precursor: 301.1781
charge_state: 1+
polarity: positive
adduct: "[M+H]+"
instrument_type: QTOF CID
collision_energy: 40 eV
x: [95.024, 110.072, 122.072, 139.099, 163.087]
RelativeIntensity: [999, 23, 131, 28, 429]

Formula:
C15H20N6O
Structure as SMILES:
O=C(NCc1nncn1C1CC1)c1ccn(C2CCCC2)n1
